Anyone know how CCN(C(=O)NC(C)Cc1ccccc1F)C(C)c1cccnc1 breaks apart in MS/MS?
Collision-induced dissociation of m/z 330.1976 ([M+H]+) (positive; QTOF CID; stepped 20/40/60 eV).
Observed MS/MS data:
high [over 30%]: 106.0658; 108.0815; 330.1985. mid [5 to 30%]: 80.0504; 93.0579; 151.1237. low [up to 5%]: 109.0455; 122.0843.
Ion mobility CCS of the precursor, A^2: 174.4
